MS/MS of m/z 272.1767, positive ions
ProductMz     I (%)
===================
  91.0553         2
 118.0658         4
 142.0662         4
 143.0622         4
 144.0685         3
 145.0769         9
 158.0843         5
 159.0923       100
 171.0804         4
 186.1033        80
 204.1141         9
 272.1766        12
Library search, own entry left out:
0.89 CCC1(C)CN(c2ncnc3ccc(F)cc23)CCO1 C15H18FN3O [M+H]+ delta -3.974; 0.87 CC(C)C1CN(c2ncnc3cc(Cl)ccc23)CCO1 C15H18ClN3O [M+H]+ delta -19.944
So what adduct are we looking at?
[M+H]+
Which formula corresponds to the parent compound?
C16H21N3O
Fragment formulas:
204.1141 C11H14N3O+, 186.1033 C11H12N3+, 145.0769 C9H9N2+, 143.0622 C9H7N2+
Total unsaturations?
8
What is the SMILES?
Cc1cccc2c(N3CCOC(C)(C)C3C)ncnc12
Which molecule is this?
8-methyl-4-(2,2,3-trimethylmorpholin-4-yl)quinazoline
Which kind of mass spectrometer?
Bruker timsTOF Pro 2
Collision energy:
40 eV
Collision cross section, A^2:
161.5
